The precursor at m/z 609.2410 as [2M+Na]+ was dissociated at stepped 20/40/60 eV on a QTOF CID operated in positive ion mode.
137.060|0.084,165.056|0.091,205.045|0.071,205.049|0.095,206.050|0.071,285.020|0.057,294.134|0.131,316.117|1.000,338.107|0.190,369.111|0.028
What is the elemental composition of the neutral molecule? C15H19NO5. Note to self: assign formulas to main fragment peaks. 205.049 C11H9O4+; 165.056 C9H9O3+; 137.060 C8H9O2+. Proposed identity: 1-(2,4-dimethoxybenzoyl)piperidine-2-carboxylic acid. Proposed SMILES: COc1ccc(C(=O)N2CCCCC2C(=O)O)c(OC)c1.
